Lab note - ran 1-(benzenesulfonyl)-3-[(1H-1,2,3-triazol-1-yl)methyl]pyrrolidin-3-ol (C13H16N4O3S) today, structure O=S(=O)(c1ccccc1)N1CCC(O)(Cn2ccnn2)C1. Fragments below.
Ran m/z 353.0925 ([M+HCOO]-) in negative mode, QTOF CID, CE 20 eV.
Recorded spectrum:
mz = np.array([353.093, 307.087, 279.060, 225.034, 224.038, 141.002, 68.025])
y = np.array([27, 88, 5, 2, 100, 17, 18])
